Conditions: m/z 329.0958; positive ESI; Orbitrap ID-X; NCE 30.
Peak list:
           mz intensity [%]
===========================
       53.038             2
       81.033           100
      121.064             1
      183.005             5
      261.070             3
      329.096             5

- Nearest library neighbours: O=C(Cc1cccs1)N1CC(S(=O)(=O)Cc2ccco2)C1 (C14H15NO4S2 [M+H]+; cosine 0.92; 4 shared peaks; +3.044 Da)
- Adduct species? [M+H]+
- Molecular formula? C17H16N2O3S
- What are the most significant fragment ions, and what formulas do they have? 81.033 C5H5O+
- Deduced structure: c1coc(Cn2ccnc2SCC2COc3ccccc3O2)c1
